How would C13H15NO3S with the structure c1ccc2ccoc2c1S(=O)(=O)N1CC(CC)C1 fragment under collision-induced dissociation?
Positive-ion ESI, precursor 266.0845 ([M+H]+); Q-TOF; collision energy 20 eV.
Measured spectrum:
MZ <- c(89.040, 117.034, 180.996, 210.022, 266.085)
rel_int <- c(2, 22, 100, 14, 26)
ion <- c("C7H5+", "C8H5O+", "C8H5O3S+", "C9H8NO3S+", "C13H16NO3S+")
